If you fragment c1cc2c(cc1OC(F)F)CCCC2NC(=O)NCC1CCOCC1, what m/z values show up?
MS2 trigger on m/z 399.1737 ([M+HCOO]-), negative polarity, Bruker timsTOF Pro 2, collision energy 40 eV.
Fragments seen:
dominant, > 30 %	157.098 [C7H13N2O2-]; 157.047 [C8H7F2O-]
intermediate, 5–30 %	212.089 [C11H12F2NO-]; 353.160; 354.172
minor, ≤ 5 %	210.072; 144.165
Collision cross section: 198.1
